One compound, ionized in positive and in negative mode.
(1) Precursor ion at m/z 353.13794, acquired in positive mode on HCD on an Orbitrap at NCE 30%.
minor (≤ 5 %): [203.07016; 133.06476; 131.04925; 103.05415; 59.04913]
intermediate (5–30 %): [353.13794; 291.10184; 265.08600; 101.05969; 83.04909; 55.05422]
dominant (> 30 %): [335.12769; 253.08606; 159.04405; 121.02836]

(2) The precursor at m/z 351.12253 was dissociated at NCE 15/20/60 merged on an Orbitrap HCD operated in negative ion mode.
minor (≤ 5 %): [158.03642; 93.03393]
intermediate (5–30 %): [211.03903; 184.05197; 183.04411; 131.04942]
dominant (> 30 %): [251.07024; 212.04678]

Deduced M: 352.1307 from 353.13794 as [M+H]+; 352.1298 from 351.12253 as [M-H]-.
Formula	C21H20O5
Fragments	from the [M+H]+ precursor, 335.12769 C21H19O4+, 253.08606 C16H13O3+, 159.04405 C10H7O2+, 121.02836 C7H5O2+, 101.05969 C5H9O2+
Smiles	C#CCOc1ccc(C(=O)c2ccc(OCCCCC(=O)O)cc2)cc1
